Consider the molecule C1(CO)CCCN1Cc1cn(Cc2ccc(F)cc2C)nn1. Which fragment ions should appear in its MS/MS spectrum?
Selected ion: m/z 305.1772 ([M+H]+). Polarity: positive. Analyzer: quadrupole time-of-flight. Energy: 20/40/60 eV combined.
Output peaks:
m/z:305.1782 I:557 label:C16H22FN4O+; m/z:277.1719 I:100; m/z:176.0876 I:131; m/z:175.0798 I:48; m/z:161.0642 I:47; m/z:138.0921 I:27; m/z:136.0563 I:37; m/z:123.0925 I:68;
m/z:123.0612 I:999 label:C8H8F+; m/z:114.0921 I:181 label:C6H12NO+; m/z:109.0454 I:56 label:C7H6F+; m/z:103.0549 I:152; m/z:97.0453 I:29 label:C6H6F+; m/z:84.0818 I:34 label:C5H10N+; m/z:83.0613 I:36; m/z:77.0397 I:107
